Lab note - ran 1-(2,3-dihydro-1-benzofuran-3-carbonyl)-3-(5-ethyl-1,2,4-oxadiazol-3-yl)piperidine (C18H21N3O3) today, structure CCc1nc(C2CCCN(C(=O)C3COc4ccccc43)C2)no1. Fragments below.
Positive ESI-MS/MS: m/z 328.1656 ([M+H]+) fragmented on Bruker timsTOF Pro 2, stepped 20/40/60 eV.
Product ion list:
over 30% | 182.130, 91.055, 328.166, 119.050, 126.103
5 to 30% | 272.140
